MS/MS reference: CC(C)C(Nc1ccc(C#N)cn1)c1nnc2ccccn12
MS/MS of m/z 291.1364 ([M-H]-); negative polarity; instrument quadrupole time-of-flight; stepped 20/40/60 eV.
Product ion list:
91.030 (10), 118.041 (100), 172.088 (17), 248.083 (29), 291.138 (71)
